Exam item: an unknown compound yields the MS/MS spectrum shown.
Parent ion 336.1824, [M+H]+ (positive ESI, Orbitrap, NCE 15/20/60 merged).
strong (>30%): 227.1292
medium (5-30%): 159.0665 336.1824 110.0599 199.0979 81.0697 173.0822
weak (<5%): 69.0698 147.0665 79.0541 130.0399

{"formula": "C19H21N5O", "smiles": "Cc1cnccc1OCC1CCN(c2ncnc3cnccc23)CC1"}
